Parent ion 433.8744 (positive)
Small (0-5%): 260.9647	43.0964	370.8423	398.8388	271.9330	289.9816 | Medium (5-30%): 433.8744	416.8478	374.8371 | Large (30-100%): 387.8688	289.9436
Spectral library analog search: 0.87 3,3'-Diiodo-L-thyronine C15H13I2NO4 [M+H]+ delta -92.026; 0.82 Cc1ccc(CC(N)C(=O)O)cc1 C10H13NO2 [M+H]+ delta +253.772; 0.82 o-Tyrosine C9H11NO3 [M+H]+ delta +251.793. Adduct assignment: [M+H]+. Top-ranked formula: C9H9I2NO3. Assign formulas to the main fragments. 416.8478 C9H7I2O3+, 387.8688 C8H8I2NO+, 289.9436 C9H7IO3+. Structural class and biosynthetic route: Amino acids and Peptides / Small peptides. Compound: 3,5-Diiodo-L-tyrosine. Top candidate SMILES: NC(Cc1cc(I)c(O)c(I)c1)C(=O)O. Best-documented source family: Hominidae. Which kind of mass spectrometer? Orbitrap ID-X. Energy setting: NCE 20%.
